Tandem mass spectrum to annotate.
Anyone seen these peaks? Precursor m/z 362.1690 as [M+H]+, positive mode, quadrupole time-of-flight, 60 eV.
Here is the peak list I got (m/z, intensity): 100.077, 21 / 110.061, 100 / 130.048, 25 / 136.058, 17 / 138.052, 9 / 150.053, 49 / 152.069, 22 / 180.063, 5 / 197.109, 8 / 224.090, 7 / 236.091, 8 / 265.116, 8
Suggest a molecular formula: C16H22F3N3O3. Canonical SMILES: Cc1nc(CN2CC(C(=O)N3CCOCC3)C(C(F)(F)F)C2)oc1C.
